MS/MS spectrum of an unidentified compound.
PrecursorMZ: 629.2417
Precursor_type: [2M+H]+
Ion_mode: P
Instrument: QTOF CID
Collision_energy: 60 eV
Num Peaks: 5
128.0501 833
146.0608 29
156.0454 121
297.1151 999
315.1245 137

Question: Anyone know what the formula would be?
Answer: C19H14N4O
Question: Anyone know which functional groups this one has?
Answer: amide, benzene ring, pyridine, pyrazole
Question: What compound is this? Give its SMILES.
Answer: O=C(Nc1cccc(-c2ccn[nH]2)c1)c1ccc2ccccc2n1
